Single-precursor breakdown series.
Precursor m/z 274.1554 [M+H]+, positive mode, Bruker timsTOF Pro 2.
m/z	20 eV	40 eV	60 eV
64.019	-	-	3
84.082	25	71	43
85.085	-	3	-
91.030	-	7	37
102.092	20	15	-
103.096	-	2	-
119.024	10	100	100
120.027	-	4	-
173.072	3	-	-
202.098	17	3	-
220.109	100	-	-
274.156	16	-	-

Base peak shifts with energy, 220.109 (C11H14N3O2+) first, then 119.024 (C6H3N2O+) at the top of the ramp.
1. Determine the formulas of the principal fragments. 220.109 C11H14N3O2+, 202.098 C11H12N3O+, 119.024 C6H3N2O+, 102.092 C5H12NO+, 91.030 C5H3N2+, 84.082 C5H10N+
2. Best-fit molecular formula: C15H19N3O2
3. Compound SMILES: N#Cc1cc(C(=O)N2CCCC(OCC3CC3)C2)c[nH]1
